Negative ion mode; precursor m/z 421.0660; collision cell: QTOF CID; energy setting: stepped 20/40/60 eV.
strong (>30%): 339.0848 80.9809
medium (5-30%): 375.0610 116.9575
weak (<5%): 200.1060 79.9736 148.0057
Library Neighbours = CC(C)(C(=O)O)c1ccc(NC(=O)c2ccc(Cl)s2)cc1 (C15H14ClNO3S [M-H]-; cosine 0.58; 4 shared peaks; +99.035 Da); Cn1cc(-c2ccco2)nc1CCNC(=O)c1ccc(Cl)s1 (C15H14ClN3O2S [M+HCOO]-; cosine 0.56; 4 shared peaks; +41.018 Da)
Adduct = [M+HCOO]-
Neutral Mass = 376.0682
Formula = C15H21ClN2O3S2
Fragments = 375.0610 C15H20ClN2O3S2-, 339.0848 C15H19N2O3S2-, 116.9575 C4H2ClS-, 80.9809 C4HS-
Smiles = CN(CC(=O)NCCC1=CCCCC1)S(=O)(=O)c1ccc(Cl)s1
